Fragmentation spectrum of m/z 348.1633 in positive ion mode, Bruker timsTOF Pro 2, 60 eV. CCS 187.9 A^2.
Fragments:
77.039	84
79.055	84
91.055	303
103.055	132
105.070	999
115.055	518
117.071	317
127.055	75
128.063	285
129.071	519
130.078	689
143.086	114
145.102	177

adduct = [M+H]+
formula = C19H25NO3S
smiles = Cc1ccccc1C1CC(N(C(=O)C2CCS(=O)(=O)C2)C2CC2)C1
name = N-cyclopropyl-N-[3-(2-methylphenyl)cyclobutyl]-1,1-dioxo-1lambda6-thiolane-3-carboxamide
